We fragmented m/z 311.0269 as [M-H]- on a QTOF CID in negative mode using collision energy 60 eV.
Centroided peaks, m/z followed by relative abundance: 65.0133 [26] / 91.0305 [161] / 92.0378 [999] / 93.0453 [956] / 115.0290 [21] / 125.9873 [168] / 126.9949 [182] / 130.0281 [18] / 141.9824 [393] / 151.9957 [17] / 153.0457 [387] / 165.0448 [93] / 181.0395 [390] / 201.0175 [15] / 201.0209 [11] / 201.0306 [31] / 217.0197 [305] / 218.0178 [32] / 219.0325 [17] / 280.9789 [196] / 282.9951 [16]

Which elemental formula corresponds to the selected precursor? C13H12ClN2O3S-
Interpreted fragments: 280.9789 C11H6ClN2O3S-, 126.9949 C6H4ClO-, 125.9873 C6H3ClO-, 93.0453 C5H5N2-, 92.0378 C5H4N2-, 91.0305 C5H3N2-
Interpret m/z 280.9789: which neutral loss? C2H6
Anyone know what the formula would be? C13H13ClN2O3S
Key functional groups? aniline nitrogen, sulfonamide, benzene ring, pyridine, aryl chloride
What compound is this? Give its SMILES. CCOc1ccc(Cl)cc1S(=O)(=O)Nc1ccncc1
What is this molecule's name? 5-chloro-2-ethoxy-N-(pyridin-4-yl)benzene-1-sulfonamide
